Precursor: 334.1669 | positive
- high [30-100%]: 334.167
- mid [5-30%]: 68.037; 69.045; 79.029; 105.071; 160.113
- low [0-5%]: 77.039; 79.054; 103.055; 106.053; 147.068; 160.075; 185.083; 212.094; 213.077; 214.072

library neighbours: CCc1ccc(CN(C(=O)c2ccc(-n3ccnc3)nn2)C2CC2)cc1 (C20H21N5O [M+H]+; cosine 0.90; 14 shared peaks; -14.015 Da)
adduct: [M+H]+
candidate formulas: C19H19N5O (+2.0 ppm), C14H19F4N5 (+5.9 ppm), C16H29ClNO2P (-8.5 ppm), C11H26ClF2N5S (+9.2 ppm); 36 CHNOPSFCl formulas within 10 ppm
formula: C19H19N5O
diagnostic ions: 77.039 = phenyl
smiles: c1cc(-n2ccnc2)nnc1C(=O)N(Cc1cccc(C)c1)C1CC1
instrument: Bruker timsTOF Pro 2
collision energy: 20/40/60 eV combined
ccs: 191.4
